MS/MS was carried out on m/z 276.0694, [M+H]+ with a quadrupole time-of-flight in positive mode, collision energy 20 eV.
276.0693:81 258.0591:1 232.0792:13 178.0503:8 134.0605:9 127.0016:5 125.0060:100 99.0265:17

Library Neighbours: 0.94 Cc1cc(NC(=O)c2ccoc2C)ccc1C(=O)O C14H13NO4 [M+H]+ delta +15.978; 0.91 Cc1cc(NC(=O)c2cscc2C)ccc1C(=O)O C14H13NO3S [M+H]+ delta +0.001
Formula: C14H13NO3S
Neutral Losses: CO2 (carbon dioxide) to 232.0792
Name: 2-methyl-4-(5-methylthiophene-2-amido)benzoic acid
Smiles: c1cc(NC(=O)c2ccc(C)s2)cc(C)c1C(=O)O
